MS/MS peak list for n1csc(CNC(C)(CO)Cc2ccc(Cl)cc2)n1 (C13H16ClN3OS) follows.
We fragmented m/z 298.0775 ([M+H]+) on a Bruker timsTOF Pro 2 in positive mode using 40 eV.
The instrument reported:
87.002(100) = C2H3N2S+, 125.016(78) = C7H6Cl+, 116.028(23) = C3H6N3S+, 165.047(4), 130.078(2) = C10H10+
